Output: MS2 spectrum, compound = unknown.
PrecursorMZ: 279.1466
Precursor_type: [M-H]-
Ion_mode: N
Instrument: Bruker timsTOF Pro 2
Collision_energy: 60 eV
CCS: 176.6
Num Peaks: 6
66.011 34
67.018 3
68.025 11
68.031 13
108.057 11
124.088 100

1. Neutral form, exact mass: 280.1535
2. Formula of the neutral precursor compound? C13H20N4O3
3. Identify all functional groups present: carboxylic acid; amide
4. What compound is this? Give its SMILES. CC(C)(C)n1cnc(C(=O)NC2(CC(=O)O)CCC2)n1
